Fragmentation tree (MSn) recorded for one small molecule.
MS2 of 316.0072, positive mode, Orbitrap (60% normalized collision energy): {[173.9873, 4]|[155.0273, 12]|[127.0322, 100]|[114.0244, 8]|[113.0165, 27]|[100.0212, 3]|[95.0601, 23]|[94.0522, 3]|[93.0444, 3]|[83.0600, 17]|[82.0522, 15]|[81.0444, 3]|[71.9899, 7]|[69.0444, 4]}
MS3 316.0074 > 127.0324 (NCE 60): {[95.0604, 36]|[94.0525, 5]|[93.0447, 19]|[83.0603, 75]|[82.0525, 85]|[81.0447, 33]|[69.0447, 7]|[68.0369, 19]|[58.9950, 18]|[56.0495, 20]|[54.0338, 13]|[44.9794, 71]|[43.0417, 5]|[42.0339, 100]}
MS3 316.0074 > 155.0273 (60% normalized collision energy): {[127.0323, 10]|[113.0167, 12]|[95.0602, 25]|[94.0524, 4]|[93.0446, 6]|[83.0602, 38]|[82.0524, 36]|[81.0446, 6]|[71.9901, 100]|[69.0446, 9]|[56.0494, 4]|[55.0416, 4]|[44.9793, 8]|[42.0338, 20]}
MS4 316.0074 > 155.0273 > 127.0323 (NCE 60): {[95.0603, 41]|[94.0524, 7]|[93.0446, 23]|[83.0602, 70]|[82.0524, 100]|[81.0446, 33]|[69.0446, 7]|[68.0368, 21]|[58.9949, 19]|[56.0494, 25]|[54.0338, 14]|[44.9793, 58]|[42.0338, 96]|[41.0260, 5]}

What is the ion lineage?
C12H12Cl2N3OS+ -(C7H5Cl2NO)-> C5H7N2S+
C12H12Cl2N3OS+ -(C6H5Cl2N)-> C6H7N2OS+ -(CO)-> C5H7N2S+
1. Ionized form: [M+H]+
2. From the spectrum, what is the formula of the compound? C12H11Cl2N3OS
3. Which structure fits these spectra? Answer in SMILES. Cn1ccnc1SCC(=O)Nc1cc(Cl)ccc1Cl
